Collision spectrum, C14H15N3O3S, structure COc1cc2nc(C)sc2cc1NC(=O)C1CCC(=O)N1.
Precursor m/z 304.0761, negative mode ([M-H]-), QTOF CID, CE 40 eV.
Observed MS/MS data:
strong (>30%): 205.0080 [C9H5N2O2S-]
medium (5-30%): 304.0780 [C14H14N3O3S-] 178.0185 162.0014 [C8H4NOS-]
CCS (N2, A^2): 173.2
